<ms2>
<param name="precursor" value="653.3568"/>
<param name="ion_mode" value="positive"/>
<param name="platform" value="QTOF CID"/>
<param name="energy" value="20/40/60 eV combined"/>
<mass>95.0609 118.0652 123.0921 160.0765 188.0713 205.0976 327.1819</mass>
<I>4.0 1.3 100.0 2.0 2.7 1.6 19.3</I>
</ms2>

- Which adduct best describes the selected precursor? [2M+H]+
- Molecular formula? C18H22N4O2
- MS2 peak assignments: 327.1819 C18H23N4O2+, 123.0921 C7H11N2+, 95.0609 C5H7N2+
- Detected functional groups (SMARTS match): amide; benzene ring; pyrazole
- Output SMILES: CCn1cc(C(C)NC(=O)C2Cc3ccccc3N2C(C)=O)cn1
